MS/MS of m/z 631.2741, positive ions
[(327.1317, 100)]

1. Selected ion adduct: [2M+Na]+
2. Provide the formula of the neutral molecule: C16H20N2O4
3. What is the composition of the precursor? C32H40N4NaO8+
4. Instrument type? Bruker timsTOF Pro 2
5. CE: 20 eV
6. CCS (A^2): 250.0
